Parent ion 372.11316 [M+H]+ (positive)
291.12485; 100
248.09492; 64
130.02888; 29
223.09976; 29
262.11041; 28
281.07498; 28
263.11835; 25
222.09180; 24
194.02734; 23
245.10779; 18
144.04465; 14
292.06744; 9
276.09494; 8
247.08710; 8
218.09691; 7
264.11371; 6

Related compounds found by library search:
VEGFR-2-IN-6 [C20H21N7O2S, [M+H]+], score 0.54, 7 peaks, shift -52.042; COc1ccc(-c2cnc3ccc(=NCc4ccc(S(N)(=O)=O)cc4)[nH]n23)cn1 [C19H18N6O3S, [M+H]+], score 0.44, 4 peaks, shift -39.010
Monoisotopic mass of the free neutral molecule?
371.1052
Formula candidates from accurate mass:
C13H20ClF2N3O5 (-0.2 ppm), C15H11F2N9O (+1.1 ppm), C17H17N5O3S (+1.8 ppm); 58 CHNOPSFCl formulas within 5 ppm
From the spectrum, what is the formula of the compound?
C17H17N5O3S
What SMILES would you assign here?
Cc1cc(S(N)(=O)=O)cc(NC(=O)c2cccc(-n3ccnn3)c2)c1C
MS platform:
Orbitrap ID-X
Which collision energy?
NCE 30
